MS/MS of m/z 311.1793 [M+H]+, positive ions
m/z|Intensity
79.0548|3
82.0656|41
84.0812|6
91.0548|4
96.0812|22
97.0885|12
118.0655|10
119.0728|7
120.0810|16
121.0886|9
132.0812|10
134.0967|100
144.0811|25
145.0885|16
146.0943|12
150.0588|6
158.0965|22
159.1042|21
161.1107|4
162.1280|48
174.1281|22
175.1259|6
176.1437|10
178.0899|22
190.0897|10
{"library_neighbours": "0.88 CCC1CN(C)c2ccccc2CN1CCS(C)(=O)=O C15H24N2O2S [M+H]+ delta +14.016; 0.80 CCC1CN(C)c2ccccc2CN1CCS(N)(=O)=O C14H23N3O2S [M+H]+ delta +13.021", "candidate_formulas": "C16H23F5 (+0.1 ppm), C16H26N2O2S (+1.7 ppm), C14H25F3N2S (+9.6 ppm); 26 CHNOPSFCl formulas within 10 ppm", "formula": "C16H26N2O2S", "fragments": "178.0899 C7H16NO2S+, 174.1281 C12H16N+, 162.1280 C11H16N+, 158.0965 C11H12N+, 144.0811 C10H10N+, 134.0967 C9H12N+, 96.0812 C6H10N+, 82.0656 C5H8N+", "name": "4-[2-(ethanesulfonyl)ethyl]-3-ethyl-1-methyl-2,3,4,5-tetrahydro-1H-1,4-benzodiazepine", "smiles": "C(C)C1CN(C)c2ccccc2CN1CCS(=O)(=O)CC", "instrument": "Bruker timsTOF Pro 2", "collision_energy": "40 eV", "ccs": "168.1"}
